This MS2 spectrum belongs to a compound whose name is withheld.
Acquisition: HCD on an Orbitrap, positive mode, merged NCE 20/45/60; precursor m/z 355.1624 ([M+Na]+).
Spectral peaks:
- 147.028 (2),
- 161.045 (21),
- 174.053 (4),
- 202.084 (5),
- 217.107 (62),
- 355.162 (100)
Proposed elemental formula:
C18H24N2O4
2D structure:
C(NC(=O)COc1c(C)n(CCC(C)C)ccc1=O)c1ccco1
